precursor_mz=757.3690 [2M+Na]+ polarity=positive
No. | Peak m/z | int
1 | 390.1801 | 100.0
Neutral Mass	367.1896
Formula	C21H25N3O3
Instrument	Bruker timsTOF Pro 2
Collision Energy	60 eV
Ccs	260.4
